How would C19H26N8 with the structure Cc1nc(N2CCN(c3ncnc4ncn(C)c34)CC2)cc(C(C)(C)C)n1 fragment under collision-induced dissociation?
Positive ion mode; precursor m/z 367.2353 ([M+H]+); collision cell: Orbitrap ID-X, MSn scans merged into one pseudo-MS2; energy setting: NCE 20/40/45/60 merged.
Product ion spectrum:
       m/e     Height        ion
================================
  218.1652        100  C13H20N3+
  192.1494         73  C11H18N3+
  202.1086         71  C10H12N5+
  176.0930         68   C8H10N5+
  176.1182         39  C10H14N3+
  162.1024         33   C9H12N3+
  149.0821         32
  177.1259         26  C10H15N3+
